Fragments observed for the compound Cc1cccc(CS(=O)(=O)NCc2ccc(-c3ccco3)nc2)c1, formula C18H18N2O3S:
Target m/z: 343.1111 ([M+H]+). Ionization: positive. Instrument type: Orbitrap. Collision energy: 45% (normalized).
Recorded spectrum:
```
105.070 13 <C8H9+>,
145.052 67 <C9H7NO+>,
145.076 44 <C9H9N2+>,
146.084 6 <C9H10N2+>,
158.060 5 <C10H8NO+>,
159.068 4 <C10H9NO+>,
160.076 26 <C10H10NO+>,
173.071 100 <C10H9N2O+>,
174.079 91 <C10H10N2O+>,
177.042 11,
221.038 92 <C10H9N2O2S+>,
343.110 14 <C18H19N2O3S+>
```
